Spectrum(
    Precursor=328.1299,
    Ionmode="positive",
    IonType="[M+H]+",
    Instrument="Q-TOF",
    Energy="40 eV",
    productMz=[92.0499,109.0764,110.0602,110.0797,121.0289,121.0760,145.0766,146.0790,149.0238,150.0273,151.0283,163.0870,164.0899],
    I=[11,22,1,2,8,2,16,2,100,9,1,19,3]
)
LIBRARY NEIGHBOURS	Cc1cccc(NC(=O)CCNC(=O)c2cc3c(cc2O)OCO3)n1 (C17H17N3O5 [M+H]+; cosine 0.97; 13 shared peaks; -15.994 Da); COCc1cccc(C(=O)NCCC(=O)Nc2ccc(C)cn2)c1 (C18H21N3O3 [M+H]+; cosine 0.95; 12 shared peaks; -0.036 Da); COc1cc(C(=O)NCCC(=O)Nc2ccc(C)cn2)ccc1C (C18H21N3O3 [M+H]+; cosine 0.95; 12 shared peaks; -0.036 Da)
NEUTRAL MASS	327.1219
FORMULA	C17H17N3O4
PRECURSOR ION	C17H18N3O4+
SMILES	Cc1cccc(NC(=O)CCNC(=O)c2ccc3c(c2)OCO3)n1
